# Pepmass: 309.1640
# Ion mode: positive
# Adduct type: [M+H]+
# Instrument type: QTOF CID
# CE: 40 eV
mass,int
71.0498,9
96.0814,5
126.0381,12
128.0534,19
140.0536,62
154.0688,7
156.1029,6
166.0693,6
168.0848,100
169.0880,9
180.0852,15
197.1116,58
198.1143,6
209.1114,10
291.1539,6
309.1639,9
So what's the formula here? C16H24N2O2S
Translate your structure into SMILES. Cc1nc(C2CCCN(CC3(CC(=O)O)CC3)C2)sc1C
Identify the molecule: 2-(1-{[3-(4,5-dimethyl-1,3-thiazol-2-yl)piperidin-1-yl]methyl}cyclopropyl)acetic acid
